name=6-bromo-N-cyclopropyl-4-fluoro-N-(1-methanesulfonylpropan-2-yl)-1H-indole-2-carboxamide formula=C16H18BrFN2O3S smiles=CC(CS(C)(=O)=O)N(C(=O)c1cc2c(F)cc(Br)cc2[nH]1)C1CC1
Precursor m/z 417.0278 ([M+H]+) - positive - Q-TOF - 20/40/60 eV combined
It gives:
No. | mass/charge | Relative | label
1 | 84.0810 | 5 | C5H10N+
2 | 98.0962 | 3 | C6H12N+
3 | 121.0312 | 4 | C4H9O2S+
4 | 178.0901 | 100 | C7H16NO2S+
5 | 184.9402 | 12 | 
6 | 204.0699 | 3 | C8H14NO3S+
7 | 211.9514 | 11 | C8H4BrFN+
8 | 239.9463 | 33 | C9H4BrFNO+
9 | 417.0255 | 5 | C16H19BrFN2O3S+
Collision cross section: 185.5
